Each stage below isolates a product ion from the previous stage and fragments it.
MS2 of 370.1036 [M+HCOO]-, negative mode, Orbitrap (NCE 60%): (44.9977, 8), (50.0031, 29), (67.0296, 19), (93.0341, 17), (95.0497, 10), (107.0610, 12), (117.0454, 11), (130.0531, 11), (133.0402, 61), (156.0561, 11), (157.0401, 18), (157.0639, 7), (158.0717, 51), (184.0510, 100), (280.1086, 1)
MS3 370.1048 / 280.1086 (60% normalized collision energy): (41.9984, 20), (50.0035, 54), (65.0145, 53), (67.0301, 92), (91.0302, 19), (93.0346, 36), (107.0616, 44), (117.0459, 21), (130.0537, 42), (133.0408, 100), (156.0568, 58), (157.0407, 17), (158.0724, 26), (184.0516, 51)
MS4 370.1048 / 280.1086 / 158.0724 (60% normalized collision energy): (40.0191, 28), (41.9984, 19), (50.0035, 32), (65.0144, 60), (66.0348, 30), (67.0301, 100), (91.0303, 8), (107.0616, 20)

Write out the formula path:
C18H16N3O6-, minus C2H2O4 gives C16H14N3O2-, minus C7H6O2 gives C9H8N3-
Identify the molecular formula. C17H15N3O4
Deduced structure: Cc1ccc(CC(=O)Nc2cccc(-n3ccc(C(=O)O)n3)c2)o1
